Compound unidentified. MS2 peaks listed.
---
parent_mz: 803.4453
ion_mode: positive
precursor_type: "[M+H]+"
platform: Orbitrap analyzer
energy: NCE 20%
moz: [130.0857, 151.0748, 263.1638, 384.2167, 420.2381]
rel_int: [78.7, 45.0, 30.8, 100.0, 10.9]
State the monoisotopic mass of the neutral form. 802.4404. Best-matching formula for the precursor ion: C46H63N2O10+. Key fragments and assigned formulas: 420.2381 C23H34NO6+, 384.2167 C23H30NO4+, 263.1638 C16H23O3+, 151.0748 C9H11O2+, 130.0857 C6H12NO2+. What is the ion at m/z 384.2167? C23H30NO4+. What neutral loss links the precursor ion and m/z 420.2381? C23H29NO4. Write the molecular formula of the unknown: C46H62N2O10. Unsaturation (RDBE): 17. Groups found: ester; amide; methoxy; tertiary amine; benzene ring; piperidine; morpholine. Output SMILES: c1(C(C(=O)N2CCCCC2C(=O)OC(CCc2ccc(OC)c(OC)c2)c2cccc(OCCN3CCOCC3)c2)C2CCCCC2)cc(OC)c(OC)c(OC)c1. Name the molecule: SAFit2.
